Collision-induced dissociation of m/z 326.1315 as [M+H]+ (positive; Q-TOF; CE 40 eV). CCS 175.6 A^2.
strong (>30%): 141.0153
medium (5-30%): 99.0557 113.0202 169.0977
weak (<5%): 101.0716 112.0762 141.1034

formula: C15H17F2N3O3
groups: amide, lactam, benzene ring, piperazine, aryl fluoride
smiles: O=C1CN(C(=O)CCCNC(=O)c2ccc(F)cc2F)CCN1
